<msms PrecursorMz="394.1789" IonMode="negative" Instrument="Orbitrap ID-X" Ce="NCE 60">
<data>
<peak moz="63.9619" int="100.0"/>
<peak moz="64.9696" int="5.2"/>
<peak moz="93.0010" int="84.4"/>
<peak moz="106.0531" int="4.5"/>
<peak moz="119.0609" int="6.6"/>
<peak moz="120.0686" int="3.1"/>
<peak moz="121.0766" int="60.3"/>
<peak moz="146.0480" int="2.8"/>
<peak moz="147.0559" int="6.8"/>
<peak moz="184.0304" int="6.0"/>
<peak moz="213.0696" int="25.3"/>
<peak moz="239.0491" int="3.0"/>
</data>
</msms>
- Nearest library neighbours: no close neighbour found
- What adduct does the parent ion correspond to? [M-H]-
- Formulas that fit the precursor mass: C23H21N7 (+0.8 ppm), C19H29N3O4S (-4.3 ppm), C17H23F2N7O2 (-4.9 ppm); 41 CHNOPSFCl formulas within 5 ppm
- Empirical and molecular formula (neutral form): C19H29N3O4S
- Which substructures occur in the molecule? methoxy, aniline nitrogen, sulfonamide, urea, benzene ring
- Top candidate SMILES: CCS(=O)(=O)Nc1ccc(NC(=O)NC2C(C)C(OC)C23CCC3)cc1C
